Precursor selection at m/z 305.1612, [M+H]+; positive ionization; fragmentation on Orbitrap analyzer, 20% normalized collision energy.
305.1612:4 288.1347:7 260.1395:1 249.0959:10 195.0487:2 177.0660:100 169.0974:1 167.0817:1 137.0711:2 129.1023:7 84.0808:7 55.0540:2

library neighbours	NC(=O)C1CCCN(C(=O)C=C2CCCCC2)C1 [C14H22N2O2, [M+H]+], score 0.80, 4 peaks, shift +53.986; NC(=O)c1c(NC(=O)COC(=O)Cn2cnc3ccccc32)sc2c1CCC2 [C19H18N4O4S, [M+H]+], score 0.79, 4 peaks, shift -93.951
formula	C15H20N4O3
fragments	288.1347 C15H18N3O3+, 177.0660 C9H9N2O2+, 129.1023 C6H13N2O+, 84.0808 C5H10N+
diagnostic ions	84.0808 = tetrahydropyridinium (piperidine type)
smiles	NC(=O)C1CCCCN1C(=O)Cn1cnc2c(c1=O)CCC2
